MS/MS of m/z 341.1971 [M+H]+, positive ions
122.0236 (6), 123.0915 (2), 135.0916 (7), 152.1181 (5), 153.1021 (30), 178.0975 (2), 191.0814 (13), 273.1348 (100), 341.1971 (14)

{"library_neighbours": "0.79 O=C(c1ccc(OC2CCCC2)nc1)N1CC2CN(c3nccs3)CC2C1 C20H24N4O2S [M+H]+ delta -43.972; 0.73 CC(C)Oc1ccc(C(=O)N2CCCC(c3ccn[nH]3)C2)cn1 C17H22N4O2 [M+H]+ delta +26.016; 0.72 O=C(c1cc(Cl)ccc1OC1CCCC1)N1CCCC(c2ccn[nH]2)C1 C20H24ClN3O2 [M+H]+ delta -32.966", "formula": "C19H24N4O2", "smiles": "Cc1cnn(CC2CN(C(=O)c3ccc(OC4CCCC4)nc3)C2)c1", "instrument": "Orbitrap ID-X", "collision_energy": "NCE 30"}
